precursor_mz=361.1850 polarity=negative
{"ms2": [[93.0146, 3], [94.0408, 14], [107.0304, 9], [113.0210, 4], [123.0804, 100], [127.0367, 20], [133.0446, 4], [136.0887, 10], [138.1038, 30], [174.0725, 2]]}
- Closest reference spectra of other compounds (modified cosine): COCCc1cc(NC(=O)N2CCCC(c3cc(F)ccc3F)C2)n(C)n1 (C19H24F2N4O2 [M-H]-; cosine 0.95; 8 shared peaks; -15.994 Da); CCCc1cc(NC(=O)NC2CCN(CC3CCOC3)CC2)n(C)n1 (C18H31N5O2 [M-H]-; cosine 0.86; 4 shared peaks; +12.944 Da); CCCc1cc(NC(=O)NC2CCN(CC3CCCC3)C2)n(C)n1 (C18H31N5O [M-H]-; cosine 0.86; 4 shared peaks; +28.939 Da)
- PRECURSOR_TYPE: [M-H]-
- Monoisotopic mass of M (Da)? 362.1918
- Candidate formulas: C10H27FN6O7 (-0.7 ppm), C19H24F2N4O (+1.3 ppm), C9H25F3N10S (-3.8 ppm), C11H23FN10O3 (-4.4 ppm), C21H27FO4 (+8.1 ppm); 48 CHNOPSFCl formulas within 10 ppm
- Molecular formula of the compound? C19H24F2N4O
- Formula, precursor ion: C19H23F2N4O-
- SMILES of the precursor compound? CCCc1cc(NC(=O)N2CCCC(c3cc(F)ccc3F)C2)n(C)n1
- Which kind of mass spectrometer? Bruker timsTOF Pro 2
- Collision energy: 60 eV
- Collision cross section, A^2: 194.7
